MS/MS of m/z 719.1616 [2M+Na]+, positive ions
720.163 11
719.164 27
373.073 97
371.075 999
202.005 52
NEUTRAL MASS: 348.0856
FORMULA: C16H14F2N4OS
INSTRUMENT: Bruker timsTOF Pro 2
COLLISION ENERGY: stepped 20/40/60 eV
CCS: 241.0
